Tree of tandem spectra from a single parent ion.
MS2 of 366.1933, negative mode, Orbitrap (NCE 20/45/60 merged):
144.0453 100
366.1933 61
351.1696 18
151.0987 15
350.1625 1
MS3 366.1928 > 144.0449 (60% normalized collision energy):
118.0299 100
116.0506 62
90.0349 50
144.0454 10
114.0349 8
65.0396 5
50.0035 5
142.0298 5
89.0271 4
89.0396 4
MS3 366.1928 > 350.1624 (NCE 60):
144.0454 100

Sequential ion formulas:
C20H24N5O2- -(C11H18N4O)-> C9H6NO-
C20H24N5O2- -(CH4)-> C19H20N5O2-
Adduct	[M-H]-
Formula	C20H25N5O2
Smiles	CCn1cnnc1C1CCN(C(=O)Cc2c[nH]c3ccc(OC)cc23)CC1
